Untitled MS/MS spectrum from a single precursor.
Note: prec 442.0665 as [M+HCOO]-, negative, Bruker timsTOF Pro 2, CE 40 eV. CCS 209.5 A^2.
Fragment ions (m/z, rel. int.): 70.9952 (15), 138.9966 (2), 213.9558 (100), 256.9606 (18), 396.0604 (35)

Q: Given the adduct [M+HCOO]-, what is the neutral mass? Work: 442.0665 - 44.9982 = 397.0683 Da.
Taking C17H20ClN3O2S2 from the 202 candidates at 10 ppm (-0.6 ppm error, RDBE 9).
Fragment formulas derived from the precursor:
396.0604 C17H19ClN3O2S2-, loss of formic acid from the adduct (CH2O2)
256.9606 C9H6ClN2OS2-, loss of C9H15NO3
213.9558 C8H5ClNS2-, loss of C10H16N2O4
Which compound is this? N-(1-tert-butyl-5-oxopyrrolidin-3-yl)-2-[2-(5-chlorothiophen-2-yl)-1,3-thiazol-4-yl]acetamide, C17H20ClN3O2S2, SMILES CC(C)(C)N1CC(NC(=O)Cc2csc(-c3ccc(Cl)s3)n2)CC1=O.
